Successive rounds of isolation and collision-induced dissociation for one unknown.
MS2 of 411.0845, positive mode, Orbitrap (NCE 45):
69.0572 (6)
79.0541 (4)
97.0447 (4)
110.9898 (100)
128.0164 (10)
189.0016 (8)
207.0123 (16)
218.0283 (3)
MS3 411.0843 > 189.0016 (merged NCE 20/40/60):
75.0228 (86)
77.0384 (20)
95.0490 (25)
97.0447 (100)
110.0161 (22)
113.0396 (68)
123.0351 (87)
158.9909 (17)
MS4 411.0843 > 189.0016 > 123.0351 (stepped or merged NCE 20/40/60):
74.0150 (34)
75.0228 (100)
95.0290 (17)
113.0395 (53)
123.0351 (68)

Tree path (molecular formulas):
C18H20FN2O4S2+ -(C11H14N2OS)-> C7H6FO3S+
{"adduct": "[M+H]+", "formula": "C18H19FN2O4S2", "smiles": "COc1ccc(F)cc1S(=O)(=O)N1CC2CC1CC2NC(=O)c1cccs1"}
